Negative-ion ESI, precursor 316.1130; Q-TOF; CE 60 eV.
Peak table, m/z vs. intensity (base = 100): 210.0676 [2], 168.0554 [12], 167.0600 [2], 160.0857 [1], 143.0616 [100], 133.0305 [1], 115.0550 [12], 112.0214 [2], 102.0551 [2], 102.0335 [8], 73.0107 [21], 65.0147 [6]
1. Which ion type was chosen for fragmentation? [M-H]-
2. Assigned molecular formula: C16H19N3O2S
3. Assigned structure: CC1CN(C(=O)c2cc(-c3ccccc3)[nH]n2)CCS(=O)C1
